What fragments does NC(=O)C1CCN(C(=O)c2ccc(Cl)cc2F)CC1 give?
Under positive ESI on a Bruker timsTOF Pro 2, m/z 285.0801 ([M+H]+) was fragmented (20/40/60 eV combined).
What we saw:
HIGH: 128.9909 [C6H3ClF+],156.9858 [C7H3ClFO+]
MID: 108.9845 [C6H2Cl+],240.0590 [C12H12ClFNO+],268.0538 [C13H12ClFNO2+],285.0809 [C13H15ClFN2O2+]
CCS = 236.0
